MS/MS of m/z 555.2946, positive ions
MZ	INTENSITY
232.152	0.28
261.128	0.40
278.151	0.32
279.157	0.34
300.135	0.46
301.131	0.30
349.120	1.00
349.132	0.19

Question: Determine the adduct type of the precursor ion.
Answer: [2M+H]+
Question: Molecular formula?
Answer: C14H19N3O3
Question: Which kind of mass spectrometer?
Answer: Bruker timsTOF Pro 2
Question: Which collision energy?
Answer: 20/40 eV combined
